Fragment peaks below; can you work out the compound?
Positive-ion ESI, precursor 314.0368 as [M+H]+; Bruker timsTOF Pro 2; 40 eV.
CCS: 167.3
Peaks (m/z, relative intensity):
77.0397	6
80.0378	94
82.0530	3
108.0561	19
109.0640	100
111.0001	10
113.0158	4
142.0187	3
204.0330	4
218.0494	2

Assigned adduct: [M+H]+. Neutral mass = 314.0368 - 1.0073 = 313.0295 Da.
Accurate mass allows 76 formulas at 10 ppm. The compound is C12H12ClN3O3S (+2.3 ppm, 8 rings plus double bonds).
Which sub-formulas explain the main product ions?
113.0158 C6H6Cl+, loss of C6H7N3O3S
111.0001 C6H4Cl+, loss of C6H9N3O3S
109.0640 C7H9O+, loss of C5H4ClN3O2S
108.0561 C5H6N3+, loss of C7H7ClO3S
80.0378 C4H4N2+, loss of C8H9ClNO3S
77.0397 C6H5+, loss of C6H8ClN3O3S; phenyl
Cleaved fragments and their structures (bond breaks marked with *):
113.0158 *c1ccc(Cl)cc1*
111.0001 *c1ccc(Cl)cc1*
109.0640 *c1ccc(OC)c(*)c1
108.0561 *N(C)c1cnccn1
Record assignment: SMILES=c1nccnc1N(C)S(=O)(=O)c1cc(Cl)ccc1OC; formula=C12H12ClN3O3S
